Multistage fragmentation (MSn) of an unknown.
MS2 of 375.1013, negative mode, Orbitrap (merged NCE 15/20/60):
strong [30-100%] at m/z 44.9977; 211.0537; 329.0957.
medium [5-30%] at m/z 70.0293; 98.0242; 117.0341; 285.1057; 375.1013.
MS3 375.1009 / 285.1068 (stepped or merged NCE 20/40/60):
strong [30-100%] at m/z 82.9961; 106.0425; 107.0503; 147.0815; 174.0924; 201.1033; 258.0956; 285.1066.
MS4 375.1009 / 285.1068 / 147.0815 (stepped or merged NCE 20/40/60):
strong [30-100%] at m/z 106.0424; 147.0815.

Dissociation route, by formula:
C18H19N2O5S-, minus C2H2O4 gives C16H17N2OS-, minus C6H6N2S gives C10H11O-
1. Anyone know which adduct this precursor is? [M+HCOO]-
2. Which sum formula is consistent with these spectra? C17H18N2O3S
3. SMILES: CC(O)(CNC(=O)NCc1cccs1)c1cc2ccccc2o1
